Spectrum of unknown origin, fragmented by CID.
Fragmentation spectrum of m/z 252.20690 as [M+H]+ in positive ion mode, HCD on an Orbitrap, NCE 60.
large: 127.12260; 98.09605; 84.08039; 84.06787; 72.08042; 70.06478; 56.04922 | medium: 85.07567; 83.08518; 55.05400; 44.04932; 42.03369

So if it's [M+H]+, the molecule itself is 252.20690 - 1.0073 = 251.1996 Da.
Exactly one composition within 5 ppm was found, C14H25N3O, at -0.6 ppm and RDBE 4.
Fragment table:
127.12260 C7H15N2+, loss of C7H11NO
98.09605 C6H12N+, loss of C8H14N2O
84.08039 C5H10N+, loss of C9H16N2O
72.08042 C4H10N+, loss of C10H16N2O
56.04922 C3H6N+, loss of C11H20N2O
Which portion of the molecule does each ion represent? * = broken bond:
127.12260 *N1CCN(C2CC2)CC1
98.09605 *NC1CCCCC1
56.04922 *N(*)C1CC1
Answer: C14H25N3O, O=C(NC1CCCCC1)N1CCN(C2CC2)CC1
